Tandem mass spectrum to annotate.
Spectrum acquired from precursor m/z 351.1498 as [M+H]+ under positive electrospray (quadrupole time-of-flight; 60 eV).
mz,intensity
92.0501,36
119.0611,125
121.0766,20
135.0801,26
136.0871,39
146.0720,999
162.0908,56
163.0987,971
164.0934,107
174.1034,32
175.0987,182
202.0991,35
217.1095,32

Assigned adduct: [M+H]+. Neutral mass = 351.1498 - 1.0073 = 350.1425 Da.
Of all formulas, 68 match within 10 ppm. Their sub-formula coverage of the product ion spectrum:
C11H17F3N8O2 -0.4 ppm, 100%
C16H20ClFN6 +0.9 ppm, 100%
C21H19FN2O2 -1.5 ppm, 100%
C16H19F5N2O +2.2 ppm, 100%
C16H22N4O3S +3.6 ppm, 100%
Explained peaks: C16H22N4O3S ties C11H17F3N8O2. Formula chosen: C16H22N4O3S (+3.6 ppm, RDBE 8).
Can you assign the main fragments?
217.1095 C11H13N4O+, loss of C5H10O2S
202.0991 C11H12N3O+, loss of C5H11NO2S
175.0987 C9H11N4+, loss of C7H12O3S
163.0987 C8H11N4+, loss of C8H12O3S
146.0720 C8H8N3+, loss of C8H15NO3S
Taken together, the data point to 3-(cyclopentanesulfonyl)-N-{5,6-dimethyl-7H-pyrrolo[2,3-d]pyrimidin-4-yl}propanamide (C16H22N4O3S; Cc1[nH]c2ncnc(NC(=O)CCS(=O)(=O)C3CCCC3)c2c1C).
